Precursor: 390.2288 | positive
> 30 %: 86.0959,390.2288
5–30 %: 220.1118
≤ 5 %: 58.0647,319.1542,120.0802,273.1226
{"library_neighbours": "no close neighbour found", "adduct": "[M+H]+", "neutral_mass": "389.2216", "candidate_formulas": "C23H27N5O (-0.1 ppm), C13H33F2N7S2 (+2.1 ppm), C22H32ClN3O (-4.8 ppm); 24 CHNOPSFCl formulas within 5 ppm", "formula": "C23H27N5O", "precursor_ion": "C23H28N5O+", "diagnostic_ions": "58.0647 = dimethyliminium", "smiles": "C(CCn1c(C)nc2cc(NC(=O)Cc3c[nH]c4ccccc34)ccc21)N(C)C", "instrument": "Orbitrap ID-X", "collision_energy": "20% (normalized)"}
